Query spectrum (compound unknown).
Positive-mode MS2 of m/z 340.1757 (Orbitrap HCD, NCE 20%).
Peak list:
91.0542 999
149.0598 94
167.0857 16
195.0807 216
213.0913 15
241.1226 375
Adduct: [M+H]+. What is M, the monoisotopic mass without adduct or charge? 339.1695. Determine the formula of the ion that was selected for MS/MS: C18H22N5O2+. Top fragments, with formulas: 241.1226 C16H17O2+; 195.0807 C14H11O+; 91.0542 C7H7+. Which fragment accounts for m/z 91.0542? C7H7+. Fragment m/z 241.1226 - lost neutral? C2H5N5. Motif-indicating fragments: 91.0542 = benzyl/tropylium. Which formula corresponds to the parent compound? C18H21N5O2. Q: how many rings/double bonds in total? 11. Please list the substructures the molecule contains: aniline nitrogen, benzene ring. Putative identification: N-[4-(benzyloxy)-3-ethoxybenzyl]-1-methyl-1H-tetrazol-5-amine. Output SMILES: CCOc1cc(CNc2nnnn2C)ccc1OCc1ccccc1.
